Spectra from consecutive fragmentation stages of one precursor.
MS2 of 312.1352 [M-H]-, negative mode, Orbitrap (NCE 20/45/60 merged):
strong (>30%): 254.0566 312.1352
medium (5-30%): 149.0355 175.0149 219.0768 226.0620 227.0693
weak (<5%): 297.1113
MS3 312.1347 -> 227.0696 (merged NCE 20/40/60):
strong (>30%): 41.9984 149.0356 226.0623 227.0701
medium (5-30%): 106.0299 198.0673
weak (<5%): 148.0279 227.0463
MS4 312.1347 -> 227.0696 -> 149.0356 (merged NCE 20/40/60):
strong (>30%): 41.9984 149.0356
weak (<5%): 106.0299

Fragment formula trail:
C17H18N3O3- -(C5H9O)-> C12H9N3O2-
Provide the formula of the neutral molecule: C17H19N3O3. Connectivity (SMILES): COc1cc(NC(=O)c2cccnc2)ccc1NC(=O)C(C)C.
